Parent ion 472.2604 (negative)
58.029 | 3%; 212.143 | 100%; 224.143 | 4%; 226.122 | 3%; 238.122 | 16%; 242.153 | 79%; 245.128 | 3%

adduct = [M-H]-
candidate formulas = C29H35N3O3 (-0.3 ppm), C22H35N9OS (-1.8 ppm), C17H38F2N7O4P (-3.0 ppm), C29H38ClF2N (+3.4 ppm), C26H42ClF2NS (-3.8 ppm); 57 CHNOPSFCl formulas within 5 ppm
formula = C29H35N3O3
precursor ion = C29H34N3O3-
smiles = CCc1cccc2c3c([nH]c12)C(CC)(CC(=O)NCC1CC(=O)N(Cc2ccccc2)C1)OCC3
instrument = Orbitrap ID-X
collision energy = 45% (normalized)
